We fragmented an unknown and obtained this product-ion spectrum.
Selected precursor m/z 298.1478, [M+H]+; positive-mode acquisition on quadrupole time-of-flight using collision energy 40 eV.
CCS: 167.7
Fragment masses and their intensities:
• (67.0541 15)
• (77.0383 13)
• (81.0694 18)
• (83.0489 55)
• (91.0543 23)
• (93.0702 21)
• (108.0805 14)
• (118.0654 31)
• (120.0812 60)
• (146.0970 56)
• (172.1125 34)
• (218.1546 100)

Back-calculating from [M+H]+, 298.1478 - 1.0073 yields a neutral mass of 297.1405 Da.
Of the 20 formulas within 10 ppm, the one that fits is C15H23NO3S (+2.2 ppm, RDBE 5).
Explained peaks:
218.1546 C14H20NO+, loss of CH4O2S
172.1125 C12H14N+, loss of C3H10O3S
146.0970 C10H12N+, loss of C5H12O3S
120.0812 C8H10N+, loss of C7H14O3S
118.0654 C8H8N+, loss of C7H16O3S
91.0543 C7H7+, loss of C8H17NO3S; benzyl/tropylium
83.0489 C5H7O+, loss of C10H17NO2S
Matched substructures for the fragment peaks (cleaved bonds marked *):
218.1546 *Cc1ccccc1NCCC1CCOCC1
91.0543 *Cc1ccccc1*
83.0489 *C1CCOCC1
The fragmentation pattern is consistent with CS(=O)(=O)Cc1ccccc1NCCC1CCOCC1, formula C15H23NO3S.
